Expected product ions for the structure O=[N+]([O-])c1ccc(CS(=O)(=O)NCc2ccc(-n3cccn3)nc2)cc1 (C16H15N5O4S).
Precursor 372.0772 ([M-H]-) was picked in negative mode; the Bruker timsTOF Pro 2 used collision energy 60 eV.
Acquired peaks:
63.9640	7
77.9662	3
79.9581	20
105.0346	3
106.0418	2
136.0408	100
183.0146	3
CCS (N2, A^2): 189.5
